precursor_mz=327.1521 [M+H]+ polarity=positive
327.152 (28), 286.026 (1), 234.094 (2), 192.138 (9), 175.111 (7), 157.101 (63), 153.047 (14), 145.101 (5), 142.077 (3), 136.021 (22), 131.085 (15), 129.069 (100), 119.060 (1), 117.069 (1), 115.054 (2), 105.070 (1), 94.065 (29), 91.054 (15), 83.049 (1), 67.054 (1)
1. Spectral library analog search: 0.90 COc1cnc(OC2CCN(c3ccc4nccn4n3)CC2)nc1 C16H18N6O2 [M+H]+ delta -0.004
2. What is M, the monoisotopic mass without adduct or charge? 326.1453
3. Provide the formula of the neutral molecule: C19H22N2OS
4. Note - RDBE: 10
5. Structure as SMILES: S=C(NCC1(c2ccccc2)CCOCC1)Nc1ccccc1
6. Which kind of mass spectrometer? Orbitrap ID-X
7. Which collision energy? 30% (normalized)
